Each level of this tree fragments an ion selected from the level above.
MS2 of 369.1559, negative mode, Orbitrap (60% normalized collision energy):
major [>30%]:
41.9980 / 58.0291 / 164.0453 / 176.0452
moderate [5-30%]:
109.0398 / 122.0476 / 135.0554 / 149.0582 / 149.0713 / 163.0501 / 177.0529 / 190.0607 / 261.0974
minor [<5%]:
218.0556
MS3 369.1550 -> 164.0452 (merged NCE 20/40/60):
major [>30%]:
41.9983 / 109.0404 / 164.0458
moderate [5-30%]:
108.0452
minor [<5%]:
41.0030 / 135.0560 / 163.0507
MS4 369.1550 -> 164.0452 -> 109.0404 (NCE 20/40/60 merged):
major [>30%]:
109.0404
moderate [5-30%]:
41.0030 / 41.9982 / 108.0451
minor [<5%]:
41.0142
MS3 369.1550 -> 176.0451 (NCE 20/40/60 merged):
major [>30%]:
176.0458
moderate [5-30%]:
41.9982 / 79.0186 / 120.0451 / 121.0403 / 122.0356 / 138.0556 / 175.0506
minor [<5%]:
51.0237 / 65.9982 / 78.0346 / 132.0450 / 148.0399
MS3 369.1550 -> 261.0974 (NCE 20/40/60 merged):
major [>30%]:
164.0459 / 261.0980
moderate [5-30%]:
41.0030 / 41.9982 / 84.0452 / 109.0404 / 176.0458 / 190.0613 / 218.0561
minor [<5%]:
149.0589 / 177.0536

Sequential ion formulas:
C19H21N4O4- -(C7H8O)-> C12H13N4O3-
- Give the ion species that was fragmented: [M-H]-
- Give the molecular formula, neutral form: C19H22N4O4
- Structure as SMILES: O=c1c(CCC(=O)NC(CO)Cc2ccccc2)c(C)[nH]c2cc(=O)[nH]n12
